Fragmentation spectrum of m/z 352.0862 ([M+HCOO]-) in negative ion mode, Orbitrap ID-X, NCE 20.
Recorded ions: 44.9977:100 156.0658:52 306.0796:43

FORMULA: C15H17NO4S
FRAGMENTS: 306.0796 C15H16NO4S-
NEUTRAL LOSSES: CH2O2 (formic acid from the adduct) to 306.0796
SMILES: O=C(NCC(O)c1ccc(-c2cccs2)o1)C1CCOC1
